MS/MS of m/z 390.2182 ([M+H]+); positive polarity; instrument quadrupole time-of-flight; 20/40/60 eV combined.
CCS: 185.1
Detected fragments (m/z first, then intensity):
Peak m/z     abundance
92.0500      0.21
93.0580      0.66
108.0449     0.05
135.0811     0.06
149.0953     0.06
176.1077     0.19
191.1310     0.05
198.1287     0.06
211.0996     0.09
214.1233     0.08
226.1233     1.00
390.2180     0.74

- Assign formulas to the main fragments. 226.1233 C15H16NO+, 93.0580 C6H7N+, 92.0500 C6H6N+
- Assign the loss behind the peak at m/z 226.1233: C9H12N2O
- Predicted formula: C24H27N3O2
- Rings/DBs: 13
- Propose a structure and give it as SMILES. Cc1cc(CNC2CCOC2c2cccnc2)cc(C)c1OCc1ccccn1
- Assigned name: (2R,3S)-N-({3,5-dimethyl-4-[(pyridin-2-yl)methoxy]phenyl}methyl)-2-(pyridin-3-yl)oxolan-3-amine
